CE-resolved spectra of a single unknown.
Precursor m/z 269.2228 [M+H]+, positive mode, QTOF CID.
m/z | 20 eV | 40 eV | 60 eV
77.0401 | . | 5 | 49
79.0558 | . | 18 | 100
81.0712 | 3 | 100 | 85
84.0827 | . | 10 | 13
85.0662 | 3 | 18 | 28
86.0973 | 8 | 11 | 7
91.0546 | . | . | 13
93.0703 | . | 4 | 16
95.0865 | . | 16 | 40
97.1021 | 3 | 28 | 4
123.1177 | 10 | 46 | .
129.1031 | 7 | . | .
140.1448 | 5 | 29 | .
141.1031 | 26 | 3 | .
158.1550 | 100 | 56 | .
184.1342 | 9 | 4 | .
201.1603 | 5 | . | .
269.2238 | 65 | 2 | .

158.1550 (C9H20NO+) rules the low-energy spectrum, and 79.0558 (C6H7+) rules the high-energy one.
Question: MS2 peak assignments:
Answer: 158.1550 C9H20NO+, 141.1031 C7H13N2O+, 140.1448 C9H18N+, 123.1177 C9H15+, 97.1021 C7H13+, 95.0865 C7H11+, 93.0703 C7H9+, 91.0546 C7H7+
Question: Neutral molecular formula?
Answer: C15H28N2O2
Question: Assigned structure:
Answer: CC1CC1CNC(=O)NCC1CCOC1C(C)(C)C
